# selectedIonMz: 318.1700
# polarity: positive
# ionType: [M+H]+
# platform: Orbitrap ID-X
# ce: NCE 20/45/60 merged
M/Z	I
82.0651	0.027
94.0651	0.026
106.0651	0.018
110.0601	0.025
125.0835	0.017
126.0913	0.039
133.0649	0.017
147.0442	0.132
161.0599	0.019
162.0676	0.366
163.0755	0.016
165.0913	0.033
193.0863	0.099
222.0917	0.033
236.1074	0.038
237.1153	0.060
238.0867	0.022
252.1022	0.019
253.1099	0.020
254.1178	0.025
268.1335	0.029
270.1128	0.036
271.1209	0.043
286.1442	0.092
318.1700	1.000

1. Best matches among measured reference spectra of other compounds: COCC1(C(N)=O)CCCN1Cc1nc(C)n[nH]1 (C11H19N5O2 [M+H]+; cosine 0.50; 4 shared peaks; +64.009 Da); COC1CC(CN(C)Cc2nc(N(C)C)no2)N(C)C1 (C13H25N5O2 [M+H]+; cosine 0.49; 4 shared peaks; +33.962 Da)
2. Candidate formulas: C18H23NO4 (0.0 ppm), C9H25FN5O4P (-0.3 ppm), C10H25ClFN5O3 (-0.9 ppm), C8H21F2N7O4 (+1.3 ppm), C12H24N5O3P (+3.3 ppm); 15 CHNOPSFCl formulas within 5 ppm
3. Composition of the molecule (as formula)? C18H23NO4
4. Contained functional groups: alcohol, methoxy, tertiary amine, benzene ring
5. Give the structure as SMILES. COc1cc2c(cc1OC)C1C(O)C(OC)C=C3CCN(C2)C31
6. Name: Galanthine
7. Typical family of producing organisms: Amaryllidaceae
